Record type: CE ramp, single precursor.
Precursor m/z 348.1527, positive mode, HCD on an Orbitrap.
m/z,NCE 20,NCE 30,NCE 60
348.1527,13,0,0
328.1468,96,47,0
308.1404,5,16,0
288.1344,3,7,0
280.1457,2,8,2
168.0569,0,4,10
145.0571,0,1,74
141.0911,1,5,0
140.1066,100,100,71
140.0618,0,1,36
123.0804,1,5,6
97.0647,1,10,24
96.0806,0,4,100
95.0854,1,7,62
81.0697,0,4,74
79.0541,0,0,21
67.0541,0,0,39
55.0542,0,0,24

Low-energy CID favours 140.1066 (C8H14NO+), whereas high-energy CID favours 96.0806 (C6H10N+).
Precursor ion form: [M+H]+. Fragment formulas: 328.1468 C15H20F2N3O3+, 308.1404 C15H19FN3O3+, 168.0569 C7H7FN3O+, 145.0571 C6H7F2N2+, 140.1066 C8H14NO+, 97.0647 C6H9O+, 96.0806 C6H10N+, 95.0854 C7H11+. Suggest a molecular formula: C15H20F3N3O3. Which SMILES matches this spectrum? C1C(CCC(=O)O)CCCN1C(=O)Cc1cn(C)nc1C(F)(F)F.
